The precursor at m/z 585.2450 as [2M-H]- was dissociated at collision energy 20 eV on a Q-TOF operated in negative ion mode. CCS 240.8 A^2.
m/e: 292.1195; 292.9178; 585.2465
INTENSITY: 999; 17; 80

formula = C15H19NO5
fragments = 292.1195 C15H18NO5-
